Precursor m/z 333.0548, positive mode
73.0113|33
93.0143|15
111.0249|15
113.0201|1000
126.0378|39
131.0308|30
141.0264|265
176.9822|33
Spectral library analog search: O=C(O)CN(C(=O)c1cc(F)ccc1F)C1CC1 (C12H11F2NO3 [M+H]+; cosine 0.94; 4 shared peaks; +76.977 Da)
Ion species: [M+H]+
Formula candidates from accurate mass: C9H11F3N2O8 (+2.3 ppm), C13H14F2N2O2S2 (+3.2 ppm), C11H14FN4O3PS (-9.9 ppm); 102 CHNOPSFCl formulas within 10 ppm
What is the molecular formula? C13H14F2N2O2S2
Ion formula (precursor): C13H15F2N2O2S2+
Unsaturation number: 7
Tentative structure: Cc1cnc(CCN(C)S(=O)(=O)c2ccc(F)c(F)c2)s1
Which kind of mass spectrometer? Bruker timsTOF Pro 2
Which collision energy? 60 eV
